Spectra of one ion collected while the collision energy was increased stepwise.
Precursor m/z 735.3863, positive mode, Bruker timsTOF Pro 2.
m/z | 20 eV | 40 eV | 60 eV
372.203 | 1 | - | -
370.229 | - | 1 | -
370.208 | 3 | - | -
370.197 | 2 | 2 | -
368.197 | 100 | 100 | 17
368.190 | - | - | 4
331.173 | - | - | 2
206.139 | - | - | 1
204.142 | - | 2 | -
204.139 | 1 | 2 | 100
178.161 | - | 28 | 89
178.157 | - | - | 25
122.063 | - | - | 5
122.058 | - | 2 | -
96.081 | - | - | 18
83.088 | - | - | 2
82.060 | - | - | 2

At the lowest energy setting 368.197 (C21H26N3O3+) is the base peak; at the highest, 204.139 (C13H18NO+) is.
Question: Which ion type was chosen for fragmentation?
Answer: [2M+H]+
Question: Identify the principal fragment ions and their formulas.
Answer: 368.197 C21H26N3O3+, 204.139 C13H18NO+, 96.081 C6H10N+
Question: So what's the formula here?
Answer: C21H25N3O3
Question: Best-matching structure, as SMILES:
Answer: c1(C)c(C(=O)Nc2ccc3c(c2)NC(=O)CO3)cc(C)n1C1CCCCC1
